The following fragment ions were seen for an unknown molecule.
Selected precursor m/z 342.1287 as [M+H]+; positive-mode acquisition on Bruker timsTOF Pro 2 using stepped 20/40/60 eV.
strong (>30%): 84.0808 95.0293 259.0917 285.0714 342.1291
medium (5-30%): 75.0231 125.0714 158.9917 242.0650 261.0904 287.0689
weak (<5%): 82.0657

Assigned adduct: [M+H]+. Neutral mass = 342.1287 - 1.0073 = 341.1214 Da.
Of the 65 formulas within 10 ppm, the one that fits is C15H20FN3O3S (+1.4 ppm, RDBE 7).
Given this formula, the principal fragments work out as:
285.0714 C12H14FN2O3S+, loss of C3H7N
259.0917 C11H16FN2O2S+, loss of C4H5NO
242.0650 C11H13FNO2S+, loss of C4H8N2O
158.9917 C6H4FO2S+, loss of C9H17N3O
125.0714 C6H9N2O+, loss of C9H12FNO2S
95.0293 C6H4F+, loss of C9H17N3O3S
84.0808 C5H10N+, loss of C10H11FN2O3S; tetrahydropyridinium (piperidine type)
Likely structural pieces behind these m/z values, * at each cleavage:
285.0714 *C(=O)N1CCCC(NS(=O)(=O)c2cccc(F)c2)C1
259.0917 *N1CCCC(NS(=O)(=O)c2cccc(F)c2)C1
242.0650 *CCCC(C*)NS(=O)(=O)c1cccc(F)c1
158.9917 *S(=O)(=O)c1cccc(F)c1
Hence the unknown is C=CCNC(=O)N1CCCC(NS(=O)(=O)c2cccc(F)c2)C1, corresponding to C15H20FN3O3S.
